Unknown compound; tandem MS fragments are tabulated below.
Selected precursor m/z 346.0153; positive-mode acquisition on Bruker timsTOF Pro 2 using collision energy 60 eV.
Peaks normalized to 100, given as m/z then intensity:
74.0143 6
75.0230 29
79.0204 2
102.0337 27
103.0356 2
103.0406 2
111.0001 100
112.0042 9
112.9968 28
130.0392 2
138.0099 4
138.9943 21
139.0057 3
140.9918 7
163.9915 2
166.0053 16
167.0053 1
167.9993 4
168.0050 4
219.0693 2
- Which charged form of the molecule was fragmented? [M+H-NH3]+
- Which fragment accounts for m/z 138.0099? C7H5ClN+
- Determine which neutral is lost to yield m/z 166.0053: C8H5ClN2O
- Neutral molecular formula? C16H12Cl2N4O2
- Ring/double-bond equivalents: 12
- Does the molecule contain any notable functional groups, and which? amide; aniline nitrogen; benzene ring; aryl chloride
- In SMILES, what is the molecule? NC(=O)c1ccc(Cl)cc1NCc1noc(-c2cccc(Cl)c2)n1
- Title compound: 4-chloro-2-({[5-(3-chlorophenyl)-1,2,4-oxadiazol-3-yl]methyl}amino)benzamide
